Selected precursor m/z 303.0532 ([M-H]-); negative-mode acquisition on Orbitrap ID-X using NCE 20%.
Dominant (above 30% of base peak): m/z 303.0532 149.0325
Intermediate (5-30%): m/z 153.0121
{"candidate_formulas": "C11H11F3N4OS (-0.3 ppm), C7H17ClN4O5S (-1.1 ppm), C9H13F4N2O3P (+1.6 ppm), C8H9F5N4O3 (+3.3 ppm); 34 CHNOPSFCl formulas within 5 ppm", "formula": "C11H11F3N4OS", "fragments": "153.0121 C6H5N2OS-, 149.0325 C5H4F3N2-", "smiles": "Cc1cc(C(F)(F)F)nn1CCC(=O)Nc1nccs1"}
